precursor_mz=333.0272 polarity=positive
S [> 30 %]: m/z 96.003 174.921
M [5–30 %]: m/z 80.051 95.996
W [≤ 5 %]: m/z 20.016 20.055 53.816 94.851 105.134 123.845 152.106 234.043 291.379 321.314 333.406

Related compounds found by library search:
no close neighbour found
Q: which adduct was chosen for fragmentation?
[M+H]+
Which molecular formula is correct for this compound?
C12H17BrN2O2S
Assign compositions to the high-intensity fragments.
174.921 C5H4BrS+; 96.003 C5H4S+; 80.051 C5H6N+
Compound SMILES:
O=C(NCc1cc(Br)cs1)NC1CCC(O)CC1
MS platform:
Bruker timsTOF Pro 2
CE:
60 eV
Collision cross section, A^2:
168.7
